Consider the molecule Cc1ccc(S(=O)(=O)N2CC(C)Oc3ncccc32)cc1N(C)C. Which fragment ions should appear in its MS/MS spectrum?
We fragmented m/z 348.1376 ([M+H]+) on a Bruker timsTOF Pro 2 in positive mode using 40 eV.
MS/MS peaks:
94.0289 5
95.0368 100
109.0525 35
120.0448 8
121.0401 15
123.0682 11
133.0761 8
134.0968 8
149.0714 17
150.0792 58
Collision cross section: 181.4
